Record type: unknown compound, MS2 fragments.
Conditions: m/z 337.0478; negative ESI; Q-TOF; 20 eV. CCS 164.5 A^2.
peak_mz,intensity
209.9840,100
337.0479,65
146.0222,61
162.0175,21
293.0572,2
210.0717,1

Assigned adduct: [M-H]-. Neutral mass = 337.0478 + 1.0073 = 338.0551 Da.
Mass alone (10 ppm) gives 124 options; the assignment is C12H13F3N2O4S, error +0.8 ppm, RDBE 6.
Annotated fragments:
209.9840 C6H3F3NO2S-, loss of C6H9NO2
146.0222 C6H3F3N-, loss of C6H9NO4S
Portions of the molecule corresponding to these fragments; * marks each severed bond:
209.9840 *S(=O)(=O)c1cccnc1C(F)(F)F
146.0222 *c1cccnc1C(F)(F)F
What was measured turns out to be O=C(O)C1CCCCN1S(=O)(=O)c1cccnc1C(F)(F)F, i.e. C12H13F3N2O4S.
